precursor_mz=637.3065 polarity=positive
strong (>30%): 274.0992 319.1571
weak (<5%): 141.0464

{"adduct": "[2M+H]+", "formula": "C16H19FN4O2", "smiles": "Cc1ccc(C(=O)N(C)C)cc1NC(=O)c1cnn(CCF)c1", "name": "N-[5-(dimethylcarbamoyl)-2-methylphenyl]-1-(2-fluoroethyl)-1H-pyrazole-4-carboxamide", "instrument": "Bruker timsTOF Pro 2", "collision_energy": "20/40/60 eV combined", "ccs": "242.1"}
